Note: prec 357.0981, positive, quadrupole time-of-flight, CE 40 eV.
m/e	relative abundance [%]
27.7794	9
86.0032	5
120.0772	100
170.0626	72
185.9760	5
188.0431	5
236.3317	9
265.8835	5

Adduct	[M+Na]+
Formula	C17H19ClN2O3
Groups	carboxylic acid, tertiary amine, benzene ring, piperidine, aryl chloride
Smiles	Cc1nc(CN2CCCCC2C(=O)O)oc1-c1ccc(Cl)cc1
